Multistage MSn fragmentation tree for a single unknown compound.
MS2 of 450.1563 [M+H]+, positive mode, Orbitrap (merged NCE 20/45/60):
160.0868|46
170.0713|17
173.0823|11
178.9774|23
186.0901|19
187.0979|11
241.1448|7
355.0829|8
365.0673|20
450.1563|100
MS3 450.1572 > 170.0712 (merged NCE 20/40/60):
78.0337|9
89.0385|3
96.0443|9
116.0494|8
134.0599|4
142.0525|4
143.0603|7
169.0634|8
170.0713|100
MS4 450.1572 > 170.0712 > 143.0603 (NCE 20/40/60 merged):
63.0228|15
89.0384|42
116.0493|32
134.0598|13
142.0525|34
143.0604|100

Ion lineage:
C21H23F3N5OS+ -(C11H15F3N2OS)-> C10H8N3+ -(CHN)-> C9H7N2+
Candidate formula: C21H22F3N5OS
Output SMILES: O=C(c1ccc(C(F)(F)F)s1)N1CCC2(C1)Nc1cccnc1N=C2NC1CCCC1
